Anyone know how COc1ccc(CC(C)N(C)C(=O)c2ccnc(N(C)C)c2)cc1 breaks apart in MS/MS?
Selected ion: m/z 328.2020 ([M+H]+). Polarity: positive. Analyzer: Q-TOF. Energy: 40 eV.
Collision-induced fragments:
peak_mz: [122.0845, 180.1139, 328.2032, 121.0655, 178.0995, 165.0902, 151.0872, 149.0971, 137.0720, 121.0772, 136.0636, 149.0716, 107.0609, 150.0797, 94.0661, 135.0561]
height: [100, 89, 24, 14, 11, 9, 7, 7, 7, 6, 5, 5, 3, 3, 2, 2]
ion: ["C7H10N2+", "C9H14N3O+", "C19H26N3O2+", "C8H9O+", "C9H12N3O+", null, "C8H11N2O+", "C10H13O+", "C7H9N2O+", "C7H9N2+", "C7H8N2O+", "C8H9N2O+", "C6H7N2+", "C8H10N2O+", null, "C7H7N2O+"]
